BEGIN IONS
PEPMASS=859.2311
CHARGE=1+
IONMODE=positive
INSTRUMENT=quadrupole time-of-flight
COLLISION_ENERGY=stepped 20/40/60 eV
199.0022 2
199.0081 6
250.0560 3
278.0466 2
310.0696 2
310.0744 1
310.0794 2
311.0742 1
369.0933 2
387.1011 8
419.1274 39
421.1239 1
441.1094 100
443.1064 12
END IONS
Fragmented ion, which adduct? [2M+Na]+. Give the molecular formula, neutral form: C20H22N2O6S. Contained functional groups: ester, amide, phenol, methoxy, sulfonamide, benzene ring, piperidine. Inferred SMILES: COC(=O)c1ccccc1S(=O)(=O)N1CCC(C(=O)Nc2cccc(O)c2)CC1.
